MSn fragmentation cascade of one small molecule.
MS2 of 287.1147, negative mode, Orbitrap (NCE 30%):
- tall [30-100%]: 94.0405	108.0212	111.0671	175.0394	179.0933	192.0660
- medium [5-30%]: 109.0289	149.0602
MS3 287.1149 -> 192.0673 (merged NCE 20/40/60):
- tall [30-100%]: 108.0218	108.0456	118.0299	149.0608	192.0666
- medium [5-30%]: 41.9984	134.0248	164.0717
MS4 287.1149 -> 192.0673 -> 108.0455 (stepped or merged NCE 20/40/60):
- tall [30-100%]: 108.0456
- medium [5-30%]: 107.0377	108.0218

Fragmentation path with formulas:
C14H15N4O3- -(C4H5N3)-> C10H10NO3- -(C4H4O2)-> C6H6NO-
Adduct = [M-H]-
Formula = C14H16N4O3
Smiles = CC(NC(=O)C1Oc2ccccc2OC1C)c1ncn[nH]1
